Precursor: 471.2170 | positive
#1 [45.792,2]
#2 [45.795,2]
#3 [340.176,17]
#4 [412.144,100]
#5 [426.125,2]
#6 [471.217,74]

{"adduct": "[M+H]+", "candidate_formulas": "C23H30N6O3S (-0.6 ppm), C19H32F6O6 (-1.2 ppm), C12H33ClF2N10O3S (-3.7 ppm), C25H39ClO2S2 (+3.7 ppm); 107 CHNOPSFCl formulas within 5 ppm", "formula": "C23H30N6O3S", "fragments": "412.144 C20H22N5O3S+; 340.176 C18H22N5O2+", "groups": "amide; thioether; benzene ring; pyrimidine", "smiles": "CCCn1c(=O)c2ccc(C(=O)NC3CCCC3)cc2n2c(SCC(=O)NC(C)C)nnc12", "instrument": "Orbitrap ID-X", "collision_energy": "20% (normalized)"}
